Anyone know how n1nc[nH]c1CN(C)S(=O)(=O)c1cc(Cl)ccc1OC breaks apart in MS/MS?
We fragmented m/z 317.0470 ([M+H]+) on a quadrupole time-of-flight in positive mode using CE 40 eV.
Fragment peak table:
strong (>30%): 77.040 82.041 111.000 113.016
medium (5-30%): 83.049 111.067 125.987 129.011 139.006 141.011 157.006 204.973
